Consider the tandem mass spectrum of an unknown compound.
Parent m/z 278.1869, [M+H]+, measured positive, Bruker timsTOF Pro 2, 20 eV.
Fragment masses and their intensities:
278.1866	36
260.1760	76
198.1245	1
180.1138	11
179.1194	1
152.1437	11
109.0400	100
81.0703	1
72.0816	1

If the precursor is [M+H]+, then M = 278.1869 - 1.0073 = 277.1796 Da.
Of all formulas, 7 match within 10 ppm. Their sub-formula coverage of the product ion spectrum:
C12H24FN3O3 -2.0 ppm, 7%
C15H23N3O2 +2.2 ppm, 99%
C13H28NO3P -3.8 ppm, 7%
C10H24ClN7 +5.2 ppm, 61%
C8H20FN9O +7.7 ppm, 6%
C15H23N3O2 accounts for m/z 260.1760 as C15H22N3O+, something the runner-up C10H24ClN7 cannot do.
Fragments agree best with C15H23N3O2, which has 6 rings plus double bonds and a +2.2 ppm error.
Consistent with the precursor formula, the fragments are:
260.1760 C15H22N3O+, loss of water (H2O)
180.1138 C9H14N3O+, loss of C6H10O
152.1437 C10H18N+, loss of C5H6N2O2
109.0400 C5H5N2O+, loss of C10H19NO
Structure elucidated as n1(C)cc(C(=O)N2CC(C)(C)OC3(CCCC3)C2)cn1; its formula is C15H23N3O2.
